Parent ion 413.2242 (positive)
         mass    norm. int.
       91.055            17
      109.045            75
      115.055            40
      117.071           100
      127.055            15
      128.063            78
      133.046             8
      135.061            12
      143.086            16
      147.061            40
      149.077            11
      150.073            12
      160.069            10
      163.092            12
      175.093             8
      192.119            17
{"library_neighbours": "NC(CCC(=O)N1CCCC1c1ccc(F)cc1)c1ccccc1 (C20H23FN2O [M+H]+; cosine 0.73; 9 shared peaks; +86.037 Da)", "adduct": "[M+H]+", "candidate_formulas": "C24H29FN2O3 (+1.7 ppm), C18H31F3N2O5 (-3.8 ppm), C27H28N2O2 (+4.5 ppm), C22H29ClN6 (+6.6 ppm); 85 CHNOPSFCl formulas within 10 ppm", "formula": "C24H29FN2O3", "precursor_ion": "C24H30FN2O3+", "diagnostic_ions": "109.045 = fluorobenzyl", "smiles": "O=C(NC1CCOC(c2ccccc2)C1)N1CCC(O)(Cc2ccc(F)cc2)CC1", "instrument": "Bruker timsTOF Pro 2", "collision_energy": "60 eV", "ccs": "206.8"}
